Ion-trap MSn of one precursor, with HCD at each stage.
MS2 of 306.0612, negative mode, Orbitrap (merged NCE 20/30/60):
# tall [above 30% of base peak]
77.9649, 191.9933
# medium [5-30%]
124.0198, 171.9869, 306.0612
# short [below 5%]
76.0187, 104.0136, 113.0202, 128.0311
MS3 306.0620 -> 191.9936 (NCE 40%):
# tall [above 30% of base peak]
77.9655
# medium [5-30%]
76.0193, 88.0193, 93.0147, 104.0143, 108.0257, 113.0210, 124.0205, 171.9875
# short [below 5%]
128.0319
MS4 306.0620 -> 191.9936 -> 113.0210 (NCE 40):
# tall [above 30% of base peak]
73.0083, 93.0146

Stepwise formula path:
C12H14F2NO4S- -(C6H10O2)-> C6H4F2NO2S- -(HNO2S)-> C6H3F2-
Precursor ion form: [M-H]-
Elemental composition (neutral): C12H15F2NO4S
Please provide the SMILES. CCC(C)(CNS(=O)(=O)c1ccc(F)cc1F)C(=O)O
